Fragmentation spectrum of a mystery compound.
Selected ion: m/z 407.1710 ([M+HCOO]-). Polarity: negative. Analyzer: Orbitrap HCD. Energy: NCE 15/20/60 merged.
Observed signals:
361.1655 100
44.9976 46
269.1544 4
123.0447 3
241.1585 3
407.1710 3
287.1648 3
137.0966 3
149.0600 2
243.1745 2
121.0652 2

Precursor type [M+HCOO]-; M(neutral) = 407.1710 - 44.9982 = 362.1728 Da.
The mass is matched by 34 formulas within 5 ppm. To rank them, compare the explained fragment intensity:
C20H26O6 -0.4 ppm, 100%
C21H30OS2 -2.8 ppm, 100%
C21H22N4O2 -4.1 ppm, 100%
Tie-break: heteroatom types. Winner C20H26O6 (-0.4 ppm, RDBE 8); runner-up C21H30OS2 needs more element kinds.
Given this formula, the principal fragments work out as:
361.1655 C20H25O6-, loss of formic acid from the adduct (CH2O2)
269.1544 C18H21O2-, loss of C3H6O6
241.1585 C17H21O-, loss of C4H6O7
123.0447 C7H7O2-, loss of C14H20O6
44.9976 CHO2-, loss of C20H26O6
Identification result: Enmein, 13-deoxy-19-hydroxy-, (19R)- (C20H26O6) with SMILES C=C1C(=O)C23C(=O)OC4CCC(C)(C)C5C(O)OCC45C2CCC1C3O.
Q: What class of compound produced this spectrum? Prenol lipids
